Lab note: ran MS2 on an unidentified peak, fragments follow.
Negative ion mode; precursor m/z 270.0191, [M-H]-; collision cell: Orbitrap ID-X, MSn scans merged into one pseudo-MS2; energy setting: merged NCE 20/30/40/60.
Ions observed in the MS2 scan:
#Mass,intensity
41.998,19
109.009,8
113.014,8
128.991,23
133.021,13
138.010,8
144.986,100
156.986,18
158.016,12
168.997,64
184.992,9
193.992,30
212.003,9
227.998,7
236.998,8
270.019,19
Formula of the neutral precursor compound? C9H7ClFN5O2
Which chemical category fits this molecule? Halobenzenes
Assigned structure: c1c(N=C(NO)c2nonc2N)ccc(F)c1Cl
